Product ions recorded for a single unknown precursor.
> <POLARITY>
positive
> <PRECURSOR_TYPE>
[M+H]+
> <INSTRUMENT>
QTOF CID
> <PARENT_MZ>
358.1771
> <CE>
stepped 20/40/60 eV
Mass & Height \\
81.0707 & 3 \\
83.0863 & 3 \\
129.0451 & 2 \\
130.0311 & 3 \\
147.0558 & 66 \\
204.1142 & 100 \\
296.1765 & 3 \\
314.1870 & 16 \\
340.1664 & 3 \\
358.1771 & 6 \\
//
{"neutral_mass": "357.1689", "fragments": "314.1870 C18H24N3O2+, 296.1765 C18H22N3O+, 204.1142 C11H14N3O+, 147.0558 C8H7N2O+, 130.0311 C8H4NO+, 83.0863 C6H11+", "neutral_losses": "CO2 (carbon dioxide) to 314.1870", "formula": "C19H23N3O4", "smiles": "CCN(Cc1nc2ccccc2c(=O)[nH]1)C(=O)C(C(=O)O)C1CCCC1"}
